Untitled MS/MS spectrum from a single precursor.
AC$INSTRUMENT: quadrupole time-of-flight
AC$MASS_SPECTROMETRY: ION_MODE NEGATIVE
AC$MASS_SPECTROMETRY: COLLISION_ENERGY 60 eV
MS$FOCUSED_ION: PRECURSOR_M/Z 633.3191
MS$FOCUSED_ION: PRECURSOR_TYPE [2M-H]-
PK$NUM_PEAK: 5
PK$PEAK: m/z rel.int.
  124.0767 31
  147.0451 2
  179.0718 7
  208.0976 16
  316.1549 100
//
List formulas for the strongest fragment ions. 316.1549 C18H22NO4-; 208.0976 C11H14NO3-; 179.0718 C10H11O3-; 124.0767 C7H10NO-
Interpret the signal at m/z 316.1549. C18H22NO4-
Empirical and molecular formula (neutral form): C18H23NO4
Total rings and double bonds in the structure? 8
SMILES: COc1ccccc1CC(CNC(=O)C1CC=CCC1)C(=O)O
Identify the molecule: 3-[(cyclohex-3-en-1-yl)formamido]-2-[(2-methoxyphenyl)methyl]propanoic acid
